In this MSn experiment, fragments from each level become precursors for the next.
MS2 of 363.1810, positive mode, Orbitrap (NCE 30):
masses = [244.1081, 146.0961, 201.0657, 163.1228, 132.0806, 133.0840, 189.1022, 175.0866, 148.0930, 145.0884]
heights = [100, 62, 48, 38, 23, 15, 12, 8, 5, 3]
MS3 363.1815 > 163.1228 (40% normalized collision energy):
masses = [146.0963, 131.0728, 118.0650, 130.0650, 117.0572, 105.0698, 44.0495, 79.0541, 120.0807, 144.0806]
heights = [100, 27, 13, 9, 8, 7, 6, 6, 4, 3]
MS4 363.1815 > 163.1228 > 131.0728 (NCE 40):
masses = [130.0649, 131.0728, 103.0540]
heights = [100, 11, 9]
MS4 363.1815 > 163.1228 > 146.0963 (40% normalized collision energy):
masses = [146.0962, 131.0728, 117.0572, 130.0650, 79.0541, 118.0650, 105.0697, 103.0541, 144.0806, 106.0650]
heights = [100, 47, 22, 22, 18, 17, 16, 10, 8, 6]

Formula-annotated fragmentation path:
C21H23N4O2+ -(C11H8N2O2)-> C10H15N2+ -(CH6N)-> C9H9N+
C21H23N4O2+ -(C11H8N2O2)-> C10H15N2+ -(H3N)-> C10H12N+
adduct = [M+H]+
formula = C21H22N4O2
smiles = Cn1c(=O)ccc2ccc(NC(=O)NCCN3CCc4ccccc43)cc21
